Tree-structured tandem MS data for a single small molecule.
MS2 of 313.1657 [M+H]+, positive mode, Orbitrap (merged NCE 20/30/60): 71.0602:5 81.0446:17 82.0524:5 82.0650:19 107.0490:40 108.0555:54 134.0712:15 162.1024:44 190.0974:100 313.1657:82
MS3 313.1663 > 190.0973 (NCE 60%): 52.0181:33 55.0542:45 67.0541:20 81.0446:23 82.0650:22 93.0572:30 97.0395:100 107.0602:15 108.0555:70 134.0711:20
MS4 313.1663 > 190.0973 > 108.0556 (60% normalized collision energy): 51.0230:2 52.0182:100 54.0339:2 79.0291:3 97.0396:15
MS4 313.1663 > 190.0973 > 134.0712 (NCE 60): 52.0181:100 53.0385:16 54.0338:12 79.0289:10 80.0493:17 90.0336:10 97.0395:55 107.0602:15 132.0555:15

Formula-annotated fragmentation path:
C17H21N4O2+ -(C7H9NO)-> C10H12N3O+ -(C5H6O)-> C5H6N3+
C17H21N4O2+ -(C7H9NO)-> C10H12N3O+ -(C3H4O)-> C7H8N3+
Predicted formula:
C17H20N4O2
2D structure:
O=C(NCc1cccc(O)c1)C1CCN(c2cnccn2)CC1
